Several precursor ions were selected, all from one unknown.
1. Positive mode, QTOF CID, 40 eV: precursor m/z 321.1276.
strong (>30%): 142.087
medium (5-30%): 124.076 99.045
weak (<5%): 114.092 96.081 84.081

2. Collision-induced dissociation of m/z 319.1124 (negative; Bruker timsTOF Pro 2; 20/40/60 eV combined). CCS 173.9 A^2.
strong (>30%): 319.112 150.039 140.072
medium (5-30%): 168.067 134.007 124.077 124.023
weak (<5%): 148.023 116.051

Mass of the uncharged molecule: 320.1203 from 321.1276 as [M+H]+; 320.1197 from 319.1124 as [M-H]-.
Formula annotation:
C16H20N2O3S
What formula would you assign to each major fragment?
from the [M+H]+ precursor, 142.087 C7H12NO2+; 124.076 C7H10NO+; 99.045 C5H7O2+
Tentative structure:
O=C(O)C1CCCN(CC(=O)N2CCSc3ccccc32)C1
